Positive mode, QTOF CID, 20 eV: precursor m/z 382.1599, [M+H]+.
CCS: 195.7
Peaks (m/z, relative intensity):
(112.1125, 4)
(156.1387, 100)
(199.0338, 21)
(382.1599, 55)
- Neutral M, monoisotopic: 381.1522
- Which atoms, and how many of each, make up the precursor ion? C18H25FN3O3S+
- Product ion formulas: 199.0338 C8H8FN2OS+, 156.1387 C9H18NO+, 112.1125 C7H14N+
- Looking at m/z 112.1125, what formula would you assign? C7H14N+
- Product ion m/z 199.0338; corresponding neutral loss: C10H17NO2
- Based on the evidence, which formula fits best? C18H24FN3O3S
- What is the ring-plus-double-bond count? 8
- Substructure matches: amide; methoxy; secondary amine; benzene ring; thiazole; aryl fluoride
- Elucidated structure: COc1cc(F)cc2sc(NC(=O)C(NC3CCOCC3)C(C)C)nc12
